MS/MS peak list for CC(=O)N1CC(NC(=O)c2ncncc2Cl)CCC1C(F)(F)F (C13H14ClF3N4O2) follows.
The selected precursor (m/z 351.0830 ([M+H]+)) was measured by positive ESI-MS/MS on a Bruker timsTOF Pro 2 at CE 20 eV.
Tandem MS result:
152.0685|11 C6H9F3N+; 158.0121|5 C5H5ClN3O+; 309.0732|100 C11H13ClF3N4O+; 351.0868|3
